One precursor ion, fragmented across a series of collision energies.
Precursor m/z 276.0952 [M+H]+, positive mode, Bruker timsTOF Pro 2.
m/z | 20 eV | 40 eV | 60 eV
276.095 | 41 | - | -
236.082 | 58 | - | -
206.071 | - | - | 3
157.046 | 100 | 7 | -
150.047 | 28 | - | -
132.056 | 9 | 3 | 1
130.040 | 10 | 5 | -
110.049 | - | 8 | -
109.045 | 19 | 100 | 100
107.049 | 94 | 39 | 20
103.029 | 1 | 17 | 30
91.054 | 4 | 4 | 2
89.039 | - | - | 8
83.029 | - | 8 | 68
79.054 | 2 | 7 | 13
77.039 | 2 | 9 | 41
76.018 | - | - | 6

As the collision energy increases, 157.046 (C8H7F2O+) gives way to 109.045 (C7H6F+) as the dominant ion.
Formula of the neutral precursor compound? C14H11F2N3O. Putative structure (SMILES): N#Cc1ccc(NCc2ccccc2OC(F)F)nc1. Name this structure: 6-({[2-(difluoromethoxy)phenyl]methyl}amino)pyridine-3-carbonitrile.
